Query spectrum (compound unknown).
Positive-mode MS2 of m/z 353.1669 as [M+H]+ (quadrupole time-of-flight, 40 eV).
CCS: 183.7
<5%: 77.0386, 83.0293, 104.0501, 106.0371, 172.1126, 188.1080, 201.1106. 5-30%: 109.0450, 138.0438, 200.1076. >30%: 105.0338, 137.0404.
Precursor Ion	C21H22FN2O2+
Formula	C21H21FN2O2
Smiles	C(NC(=O)c1ccc(C)cc1F)C(C)(C)c1coc(-c2ccccc2)n1
